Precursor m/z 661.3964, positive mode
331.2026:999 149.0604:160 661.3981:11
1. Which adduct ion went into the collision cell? [2M+H]+
2. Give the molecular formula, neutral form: C19H26N2O3
3. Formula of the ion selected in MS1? C38H53N4O6+
4. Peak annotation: 331.2026 C19H27N2O3+, 149.0604 C9H9O2+
5. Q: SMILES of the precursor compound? CCOc1cccc(C(=O)N2CC3(CCNCC3)C3COCC32)c1
6. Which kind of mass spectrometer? Bruker timsTOF Pro 2
7. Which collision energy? 20/40/60 eV combined
8. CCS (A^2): 271.1
